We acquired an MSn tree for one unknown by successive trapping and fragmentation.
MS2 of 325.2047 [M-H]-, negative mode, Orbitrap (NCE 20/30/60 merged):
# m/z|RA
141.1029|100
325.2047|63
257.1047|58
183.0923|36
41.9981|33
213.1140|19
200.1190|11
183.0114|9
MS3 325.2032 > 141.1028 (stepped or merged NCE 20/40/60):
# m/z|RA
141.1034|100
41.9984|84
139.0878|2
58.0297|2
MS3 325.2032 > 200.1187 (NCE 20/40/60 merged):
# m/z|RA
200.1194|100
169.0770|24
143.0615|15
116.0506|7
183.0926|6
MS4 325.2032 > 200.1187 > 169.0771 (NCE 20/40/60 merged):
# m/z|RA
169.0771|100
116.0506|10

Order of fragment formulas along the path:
C19H25N4O- -(C12H12N2)-> C7H13N2O-
C19H25N4O- -(C7H11NO)-> C12H14N3- -(CH5N)-> C11H9N2-
formula: C19H26N4O
smiles: c1ccc(-c2cnc(C(CC)NC(=O)CCC3CCNC3)[nH]2)cc1
